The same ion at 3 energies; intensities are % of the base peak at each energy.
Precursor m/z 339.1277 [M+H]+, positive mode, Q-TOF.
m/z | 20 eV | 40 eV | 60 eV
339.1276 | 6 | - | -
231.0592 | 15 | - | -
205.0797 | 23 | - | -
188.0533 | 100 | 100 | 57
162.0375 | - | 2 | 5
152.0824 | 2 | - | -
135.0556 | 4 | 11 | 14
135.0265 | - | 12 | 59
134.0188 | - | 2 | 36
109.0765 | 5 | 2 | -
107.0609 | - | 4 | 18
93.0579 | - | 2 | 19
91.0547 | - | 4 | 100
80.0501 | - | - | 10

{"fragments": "231.0592 C12H11N2OS+, 205.0797 C11H13N2S+, 188.0533 C11H10NS+, 135.0556 C7H7N2O+, 107.0609 C6H7N2+, 93.0579 C6H7N+, 80.0501 C5H6N+", "formula": "C18H18N4OS", "smiles": "CC(NC(=O)NCc1ccncc1)c1nc(-c2ccccc2)cs1"}
